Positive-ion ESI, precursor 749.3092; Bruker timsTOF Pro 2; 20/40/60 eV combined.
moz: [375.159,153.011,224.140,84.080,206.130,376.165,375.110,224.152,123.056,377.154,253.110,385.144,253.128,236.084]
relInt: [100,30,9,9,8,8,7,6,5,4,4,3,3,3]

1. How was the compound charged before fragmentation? [2M+H]+
2. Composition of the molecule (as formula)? C19H23ClN4O2
3. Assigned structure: CCc1cc(C(=O)N2CC(NC(=O)c3c(C)cccc3Cl)CC2C)[nH]n1
